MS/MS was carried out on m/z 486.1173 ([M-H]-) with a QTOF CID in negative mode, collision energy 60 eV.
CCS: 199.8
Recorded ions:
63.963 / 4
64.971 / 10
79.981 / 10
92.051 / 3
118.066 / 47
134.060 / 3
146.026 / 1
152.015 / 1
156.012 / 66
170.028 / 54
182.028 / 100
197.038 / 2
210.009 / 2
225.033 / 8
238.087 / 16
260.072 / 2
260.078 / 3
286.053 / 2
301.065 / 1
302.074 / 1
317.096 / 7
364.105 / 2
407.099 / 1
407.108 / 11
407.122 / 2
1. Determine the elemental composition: C23H25N3O5S2
2. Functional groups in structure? amide; sulfonamide; benzene ring
3. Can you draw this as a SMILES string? Cc1ccc(S(=O)(=O)NCc2ccccc2)cc1C(=O)NC(C)c1ccc(S(N)(=O)=O)cc1
4. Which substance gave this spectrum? 5-(benzylsulfamoyl)-2-methyl-N-[1-(4-sulfamoylphenyl)ethyl]benzamide
